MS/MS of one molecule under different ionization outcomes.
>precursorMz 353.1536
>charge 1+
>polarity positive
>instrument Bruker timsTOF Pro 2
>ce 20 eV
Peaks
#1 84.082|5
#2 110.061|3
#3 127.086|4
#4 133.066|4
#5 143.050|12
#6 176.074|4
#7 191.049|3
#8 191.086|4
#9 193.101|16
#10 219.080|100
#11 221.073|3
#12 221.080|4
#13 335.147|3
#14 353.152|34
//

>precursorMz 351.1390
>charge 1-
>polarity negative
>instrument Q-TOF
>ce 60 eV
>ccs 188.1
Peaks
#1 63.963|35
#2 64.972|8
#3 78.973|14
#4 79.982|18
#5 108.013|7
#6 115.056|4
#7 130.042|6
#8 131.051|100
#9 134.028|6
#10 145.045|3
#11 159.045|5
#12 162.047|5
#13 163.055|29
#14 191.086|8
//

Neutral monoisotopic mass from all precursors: 352.1463 from 353.1536 as [M+H]+, 352.1463 from 351.1390 as [M-H]-.
Formula: C17H24N2O4S
Fragments: from the [M-H]- precursor, 163.055 C5H11N2O2S-, 131.051 C9H7O-, 79.982 H2NO2S-, 78.973 HNO2S-, 63.963 O2S-
Smiles: CCS(=O)(=O)NC1CCN(C(=O)C2(O)Cc3ccccc3C2)CC1
